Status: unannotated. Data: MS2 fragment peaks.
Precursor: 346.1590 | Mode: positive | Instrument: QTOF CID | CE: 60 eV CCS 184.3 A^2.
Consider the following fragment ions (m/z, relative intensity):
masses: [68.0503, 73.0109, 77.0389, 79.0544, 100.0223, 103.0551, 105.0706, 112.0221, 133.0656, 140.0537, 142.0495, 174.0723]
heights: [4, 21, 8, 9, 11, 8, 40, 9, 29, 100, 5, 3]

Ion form [M+H]+; neutral M computed as 346.1590 - 1.0073 = 345.1517.
Q: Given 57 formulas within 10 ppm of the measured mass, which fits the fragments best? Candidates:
C11H23N9S2 -0.2 ppm, 99%
C18H23N3O2S +1.8 ppm, 98%
C16H28NO3PS -3.0 ppm, 100%
C11H20FN9OS +6.3 ppm, 100%
Peak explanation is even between C18H23N3O2S and C16H28NO3PS. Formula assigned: C18H23N3O2S (+1.8 ppm, RDBE 9).
Main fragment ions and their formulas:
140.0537 C7H10NS+, loss of C11H14N2O2
133.0656 C9H9O+, loss of C9H15N3OS
105.0706 C8H9+, loss of C10H15N3O2S
103.0551 C8H7+, loss of C10H17N3O2S
100.0223 C4H6NS+, loss of C14H18N2O2
77.0389 C6H5+, loss of C12H19N3O2S; phenyl
68.0503 C4H6N+, loss of C14H18N2O2S
For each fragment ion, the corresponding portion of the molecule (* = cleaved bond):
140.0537 *C(C)(C)c1nc(C)cs1
133.0656 *C(=O)c1cc(C)cc(C)c1
105.0706 *c1cc(C)cc(C)c1
103.0551 *c1cc(C)cc(C)c1
Here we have 2-[(3,5-dimethylphenyl)formamido]-N-[2-(4-methyl-1,3-thiazol-2-yl)propan-2-yl]acetamide, C18H23N3O2S, whose SMILES is Cc1cc(C)cc(C(=O)NCC(=O)NC(C)(C)c2nc(C)cs2)c1.
